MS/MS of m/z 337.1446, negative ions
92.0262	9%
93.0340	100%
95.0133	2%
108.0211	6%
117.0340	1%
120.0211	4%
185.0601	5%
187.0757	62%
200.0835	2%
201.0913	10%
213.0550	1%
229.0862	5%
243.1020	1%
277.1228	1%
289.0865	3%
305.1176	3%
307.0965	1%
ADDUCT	[M-H]-
CANDIDATE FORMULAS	C21H22O4 (+0.2 ppm), C19H24F2OS (+0.8 ppm), C14H22N6O2S (-1.8 ppm), C8H21F3N6O5 (-2.0 ppm); 26 CHNOPSFCl formulas within 5 ppm
FORMULA	C21H22O4
FRAGMENTS	201.0913 C13H13O2-; 187.0757 C12H11O2-; 93.0340 C6H5O-
RDBE	11
CLASS	Linear 1,3-diarylpropanoids
NP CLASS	Shikimates and Phenylpropanoids > Flavonoids
GROUPS	ketone, phenol, methoxy, benzene ring
NAME	Licochalcone E
SMILES	C=C(C)C(C)c1cc(C=CC(=O)c2ccc(O)cc2)c(OC)cc1O
MAIN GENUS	Glycyrrhiza
INSTRUMENT	Orbitrap ID-X
COLLISION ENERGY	NCE 60%
